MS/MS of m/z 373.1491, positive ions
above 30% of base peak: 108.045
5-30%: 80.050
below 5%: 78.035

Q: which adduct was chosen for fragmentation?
[M+H]+
What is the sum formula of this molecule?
C16H19F3N4O3
Annotate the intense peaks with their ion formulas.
108.045 C6H6NO+
Can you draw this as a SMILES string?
C(F)(F)(F)Cc1noc(C2(OC)CCN(C(=O)c3cccn3C)CC2)n1
Instrument:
Bruker timsTOF Pro 2
Energy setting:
60 eV
CCS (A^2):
185.4
